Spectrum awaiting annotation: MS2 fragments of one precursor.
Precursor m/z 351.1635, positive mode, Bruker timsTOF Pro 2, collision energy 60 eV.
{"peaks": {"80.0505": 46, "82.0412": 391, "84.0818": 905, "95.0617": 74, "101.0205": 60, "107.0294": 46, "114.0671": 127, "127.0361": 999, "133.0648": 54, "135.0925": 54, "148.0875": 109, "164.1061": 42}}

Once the [M+H]+ adduct is accounted for, M = 351.1635 - 1.0073 = 350.1562 Da.
formula_candidates=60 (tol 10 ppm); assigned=C17H20F2N4O2; error=+2.3 ppm; rdbe=9
Which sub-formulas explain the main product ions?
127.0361 C7H5F2+, loss of C10H16N4O2
114.0671 C4H8N3O+, loss of C13H13F2NO
107.0294 C7H4F+, loss of C10H17FN4O2
84.0818 C5H10N+, loss of C12H11F2N3O2; tetrahydropyridinium (piperidine type)
Our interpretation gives 2-(2,5-difluorophenyl)-1-{2-[3-(methoxymethyl)-1H-1,2,4-triazol-5-yl]piperidin-1-yl}ethan-1-one (C17H20F2N4O2): COCc1n[nH]c(C2CCCCN2C(=O)Cc2cc(F)ccc2F)n1
